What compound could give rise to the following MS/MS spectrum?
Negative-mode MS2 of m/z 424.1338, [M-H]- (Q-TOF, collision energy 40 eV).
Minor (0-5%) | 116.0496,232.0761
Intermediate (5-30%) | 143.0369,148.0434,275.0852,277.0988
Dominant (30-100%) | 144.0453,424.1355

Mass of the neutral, [M-H]- basis: 424.1338 + 1.0073 = 425.1411 Da
formula_candidates=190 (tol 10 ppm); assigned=C22H23N3O4S; error=+0.4 ppm; rdbe=13
Formulas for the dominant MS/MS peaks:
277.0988 C17H13N2O2-, loss of C5H9NO2S
148.0434 C5H10NO2S-, loss of C17H12N2O2
144.0453 C9H6NO-, loss of C13H16N2O3S
Best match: O=C(NCc1ccccc1S(=O)(=O)N1CCCCC1)c1cc(O)nc2ccccc12 [C22H23N3O4S]
